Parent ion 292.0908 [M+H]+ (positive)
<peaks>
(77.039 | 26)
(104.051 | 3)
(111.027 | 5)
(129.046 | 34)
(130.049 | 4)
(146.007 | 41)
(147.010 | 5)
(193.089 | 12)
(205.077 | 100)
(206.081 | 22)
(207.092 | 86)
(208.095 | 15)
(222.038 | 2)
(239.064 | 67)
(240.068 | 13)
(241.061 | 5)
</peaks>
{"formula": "C17H13N3S", "diagnostic_ions": "77.039 = phenyl", "rdbe": "13", "name": "3-[(4-phenylphthalazin-1-yl)sulfanyl]propanenitrile", "smiles": "N#CCCSc1nnc(-c2ccccc2)c2ccccc12", "instrument": "Bruker timsTOF Pro 2", "collision_energy": "40 eV", "ccs": "166.2"}
